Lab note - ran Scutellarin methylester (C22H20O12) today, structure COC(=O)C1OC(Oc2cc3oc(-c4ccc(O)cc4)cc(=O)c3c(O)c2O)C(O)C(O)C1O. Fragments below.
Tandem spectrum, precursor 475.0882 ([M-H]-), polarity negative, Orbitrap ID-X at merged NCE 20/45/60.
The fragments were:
```text
[475.0877,22] (C22H19O12-)
[285.0405,12] (C15H9O6-)
[284.0329,100] (C15H8O6-)
[283.0258,5] (C15H7O6-)
[228.0433,4]
[227.0354,3]
[212.0483,5]
[200.0482,3]
[136.9881,16] (C6HO4-)
[65.0031,3] (C4HO-)
```
